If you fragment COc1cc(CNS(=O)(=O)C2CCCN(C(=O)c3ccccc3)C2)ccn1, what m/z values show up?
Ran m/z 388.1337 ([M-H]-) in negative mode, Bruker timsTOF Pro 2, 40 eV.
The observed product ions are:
strong (>30%): 100.9907
medium (5-30%): 102.0101, 146.0628 [C9H8NO-], 183.0212, 188.1085 [C12H14NO-], 201.0321, 202.0379
CCS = 212.8
